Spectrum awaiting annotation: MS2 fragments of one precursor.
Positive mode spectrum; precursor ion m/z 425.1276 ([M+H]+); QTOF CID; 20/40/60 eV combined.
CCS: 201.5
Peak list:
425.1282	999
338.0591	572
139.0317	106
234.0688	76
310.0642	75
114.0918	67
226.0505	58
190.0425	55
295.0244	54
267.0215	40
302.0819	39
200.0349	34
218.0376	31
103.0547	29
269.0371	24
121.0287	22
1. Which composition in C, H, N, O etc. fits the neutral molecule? C23H21ClN2O4
2. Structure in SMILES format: O=C1c2oc3ccccc3c(=O)c2C(c2cccc(Cl)c2)N1CCN1CCOCC1
